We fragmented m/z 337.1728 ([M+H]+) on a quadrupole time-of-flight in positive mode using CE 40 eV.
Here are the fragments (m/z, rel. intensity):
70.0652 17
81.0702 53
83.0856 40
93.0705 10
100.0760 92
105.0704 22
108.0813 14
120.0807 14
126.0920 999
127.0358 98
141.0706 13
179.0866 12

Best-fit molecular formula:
C18H22F2N2O2
Give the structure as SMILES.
O=C(Cc1cc(F)ccc1F)NC1CCCC(C(=O)NC2CC2)C1
